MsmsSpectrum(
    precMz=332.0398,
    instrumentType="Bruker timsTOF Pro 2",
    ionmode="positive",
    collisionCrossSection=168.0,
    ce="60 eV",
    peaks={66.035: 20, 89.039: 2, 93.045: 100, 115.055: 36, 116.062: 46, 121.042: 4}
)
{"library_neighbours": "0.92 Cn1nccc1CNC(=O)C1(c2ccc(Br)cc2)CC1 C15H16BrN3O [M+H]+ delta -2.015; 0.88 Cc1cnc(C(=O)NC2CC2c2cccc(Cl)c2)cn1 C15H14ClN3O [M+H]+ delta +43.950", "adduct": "[M+H]+", "neutral_mass": "331.0320", "formula": "C15H14BrN3O", "precursor_ion": "C15H15BrN3O+", "fragments": "121.042 C6H5N2O+; 116.062 C9H8+; 115.055 C9H7+; 93.045 C5H5N2+; 66.035 C4H4N+", "smiles": "N1(C(=O)c2cnc(C)cn2)CCc2cc(Br)ccc2C1"}
